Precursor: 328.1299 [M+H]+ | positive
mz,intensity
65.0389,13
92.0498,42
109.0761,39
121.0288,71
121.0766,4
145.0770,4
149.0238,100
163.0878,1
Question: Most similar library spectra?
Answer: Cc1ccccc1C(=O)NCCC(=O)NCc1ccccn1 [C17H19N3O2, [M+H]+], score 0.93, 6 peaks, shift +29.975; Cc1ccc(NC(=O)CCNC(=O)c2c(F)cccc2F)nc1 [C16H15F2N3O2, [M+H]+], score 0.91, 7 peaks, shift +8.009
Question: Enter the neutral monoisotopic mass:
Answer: 327.1219
Question: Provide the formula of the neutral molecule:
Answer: C17H17N3O4
Question: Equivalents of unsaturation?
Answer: 11
Question: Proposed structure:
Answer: c1ccc(NC(=O)CCNC(=O)c2ccc3c(c2)OCO3)nc1C
Question: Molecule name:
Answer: 3-[(1,3-dioxaindan-5-yl)formamido]-N-(6-methylpyridin-2-yl)propanamide
Question: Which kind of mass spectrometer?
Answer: Bruker timsTOF Pro 2
Question: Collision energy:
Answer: 60 eV
Question: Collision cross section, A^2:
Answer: 179.3
